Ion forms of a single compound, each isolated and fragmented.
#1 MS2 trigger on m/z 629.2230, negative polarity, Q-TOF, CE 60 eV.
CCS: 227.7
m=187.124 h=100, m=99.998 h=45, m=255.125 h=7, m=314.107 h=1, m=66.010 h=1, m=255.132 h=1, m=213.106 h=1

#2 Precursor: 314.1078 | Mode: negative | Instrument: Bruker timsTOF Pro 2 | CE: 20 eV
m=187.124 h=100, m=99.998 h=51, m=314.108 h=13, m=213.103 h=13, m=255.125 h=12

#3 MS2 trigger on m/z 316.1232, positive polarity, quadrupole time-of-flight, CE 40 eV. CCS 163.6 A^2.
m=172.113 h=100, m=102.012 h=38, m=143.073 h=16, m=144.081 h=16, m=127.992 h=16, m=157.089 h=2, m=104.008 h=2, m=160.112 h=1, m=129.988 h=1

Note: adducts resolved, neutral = 315.1151 from 629.2230 as [2M-H]-; 315.1151 from 314.1078 as [M-H]-; 315.1159 from 316.1232 as [M+H]+.
Formula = C15H17N5OS
Fragments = from the [M-H]- precursor, 213.103 C13H13N2O-, 187.124 C12H15N2-, 99.998 C2H2N3S-
Name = 3-[2-(7-ethyl-1H-indol-3-yl)ethyl]-1-(1,3,4-thiadiazol-2-yl)urea
Smiles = CCc1cccc2c(CCNC(=O)Nc3nncs3)c[nH]c12
